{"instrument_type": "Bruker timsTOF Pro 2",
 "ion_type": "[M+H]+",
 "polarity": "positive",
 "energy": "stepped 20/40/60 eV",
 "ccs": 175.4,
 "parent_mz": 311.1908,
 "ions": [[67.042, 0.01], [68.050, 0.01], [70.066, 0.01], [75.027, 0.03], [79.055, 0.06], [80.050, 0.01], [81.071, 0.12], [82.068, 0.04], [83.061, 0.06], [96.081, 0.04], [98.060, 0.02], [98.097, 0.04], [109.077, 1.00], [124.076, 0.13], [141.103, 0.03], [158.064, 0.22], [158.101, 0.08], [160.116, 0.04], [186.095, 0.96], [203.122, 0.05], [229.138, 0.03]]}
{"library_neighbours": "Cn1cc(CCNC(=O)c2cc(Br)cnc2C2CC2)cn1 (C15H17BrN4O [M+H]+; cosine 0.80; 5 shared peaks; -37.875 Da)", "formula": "C15H26N4OS", "smiles": "C1CCCN(C(=O)NC(C)c2cnn(C)c2)CC1SCC"}
